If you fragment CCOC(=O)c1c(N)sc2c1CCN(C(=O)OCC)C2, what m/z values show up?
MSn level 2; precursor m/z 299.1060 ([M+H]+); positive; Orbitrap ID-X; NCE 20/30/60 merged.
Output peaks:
- TALL (over 30%): 152.0160 [C7H6NOS+]	253.0643 [C11H13N2O3S+]
- MEDIUM (5 to 30%): 136.0211 [C7H6NS+]	164.0162 [C8H6NOS+]	164.0338	170.0266 [C7H8NO2S+]	181.0426 [C8H9N2OS+]	181.0608	198.0582 [C9H12NO2S+]	225.0322 [C9H9N2O3S+]	299.1064 [C13H19N2O4S+]
- SHORT (up to 5%): 65.0382	97.0102	124.0210 [C6H6NS+]	182.0267 [C8H8NO2S+]	182.0447	207.0219 [C9H7N2O2S+]	207.0404	210.0584 [C10H12NO2S+]
